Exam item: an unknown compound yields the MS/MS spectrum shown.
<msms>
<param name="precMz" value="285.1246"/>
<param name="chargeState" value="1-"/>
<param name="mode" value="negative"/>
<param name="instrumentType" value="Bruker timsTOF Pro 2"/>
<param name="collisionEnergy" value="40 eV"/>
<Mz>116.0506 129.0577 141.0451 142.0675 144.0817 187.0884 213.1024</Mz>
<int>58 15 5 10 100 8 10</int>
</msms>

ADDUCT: [M-H]-
FORMULA: C16H18N2O3
GROUPS: carboxylic acid; amide; benzene ring; indole; pyrrolidine
SMILES: CCn1cc(C(=O)N2CCC(C(=O)O)C2)c2ccccc21
